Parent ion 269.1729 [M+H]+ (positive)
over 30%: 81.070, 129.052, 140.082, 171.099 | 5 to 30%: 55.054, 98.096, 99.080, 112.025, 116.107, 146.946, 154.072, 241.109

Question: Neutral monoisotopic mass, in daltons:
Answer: 268.1648
Question: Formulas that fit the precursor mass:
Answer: C16H25FS (-1.8 ppm), C13H23F3O2 (+2.3 ppm), C11H20N6O2 (+3.2 ppm); 6 CHNOPSFCl formulas within 5 ppm
Question: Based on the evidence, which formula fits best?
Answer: C11H20N6O2
Question: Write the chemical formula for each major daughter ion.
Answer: 171.099 C5H11N6O+; 129.052 C2H5N6O+; 116.107 C6H14NO+; 98.096 C6H12N+; 81.070 C6H9+
Question: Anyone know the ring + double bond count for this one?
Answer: 5
Question: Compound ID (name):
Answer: rac-3-[(2R,3S)-2-ethyloxolan-3-yl]-1-[2-(propan-2-yl)-2H-1,2,3,4-tetrazol-5-yl]urea
Question: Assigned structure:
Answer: CCC1OCCC1NC(=O)Nc1nnn(C(C)C)n1
Question: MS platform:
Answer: Orbitrap ID-X
Question: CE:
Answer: NCE 30%
